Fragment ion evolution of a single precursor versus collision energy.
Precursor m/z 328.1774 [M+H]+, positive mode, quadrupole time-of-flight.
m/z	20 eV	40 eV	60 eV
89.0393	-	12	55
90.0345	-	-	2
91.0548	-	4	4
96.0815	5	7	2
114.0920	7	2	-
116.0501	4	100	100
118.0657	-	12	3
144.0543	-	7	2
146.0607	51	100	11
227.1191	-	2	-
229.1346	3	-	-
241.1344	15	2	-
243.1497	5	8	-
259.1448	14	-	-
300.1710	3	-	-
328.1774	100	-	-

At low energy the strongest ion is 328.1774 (C17H22N5O2+), but at high energy 116.0501 (C8H6N+) outgrows it.
Give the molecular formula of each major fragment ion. 259.1448 C15H19N2O2+, 241.1344 C15H17N2O+, 146.0607 C9H8NO+, 118.0657 C8H8N+, 116.0501 C8H6N+, 89.0393 C7H5+
From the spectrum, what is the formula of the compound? C17H21N5O2
Structure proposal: c1cc(OC)c(CN2CCCC(O)(Cn3ccnn3)C2)cc1C#N
Molecule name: 3-({3-hydroxy-3-[(1H-1,2,3-triazol-1-yl)methyl]piperidin-1-yl}methyl)-4-methoxybenzonitrile
